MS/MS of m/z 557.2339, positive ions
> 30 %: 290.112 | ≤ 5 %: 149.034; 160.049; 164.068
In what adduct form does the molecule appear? [2M+Na]+. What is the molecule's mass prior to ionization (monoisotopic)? 267.1219. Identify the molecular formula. C12H17N3O4. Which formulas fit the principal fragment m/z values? 290.112 C12H17N3NaO4+. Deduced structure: Cc1cc(C(=O)NCC2(C(=O)O)CCOCC2)n[nH]1. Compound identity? 4-{[(5-methyl-1H-pyrazol-3-yl)formamido]methyl}oxane-4-carboxylic acid. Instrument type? Bruker timsTOF Pro 2. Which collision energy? stepped 20/40/60 eV. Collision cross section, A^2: 279.7.
